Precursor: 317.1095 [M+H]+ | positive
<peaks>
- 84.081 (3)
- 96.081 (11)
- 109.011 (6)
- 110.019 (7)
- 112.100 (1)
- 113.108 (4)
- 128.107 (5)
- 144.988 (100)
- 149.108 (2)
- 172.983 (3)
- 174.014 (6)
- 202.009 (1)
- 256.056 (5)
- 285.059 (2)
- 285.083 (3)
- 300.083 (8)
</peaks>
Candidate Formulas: C14H21ClN2O2S (+3.2 ppm), C10H25N2O3PS2 (-7.0 ppm), C10H17N6O4P (-8.4 ppm), C9H15F3N4O5 (+8.8 ppm); 63 CHNOPSFCl formulas within 10 ppm
Formula: C14H21ClN2O2S
Fragments: 300.083 C14H19ClNO2S+; 144.988 C6H6ClS+; 110.019 C6H6S+; 109.011 C6H5S+; 96.081 C6H10N+
Rdbe: 5
Groups: amide, methoxy, primary amine, piperidine, thiophene, aryl chloride
Smiles: COC1CCN(C(=O)C(C)c2ccc(Cl)s2)C(CN)C1
Instrument: Bruker timsTOF Pro 2
Collision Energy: 40 eV
Ccs: 176.5
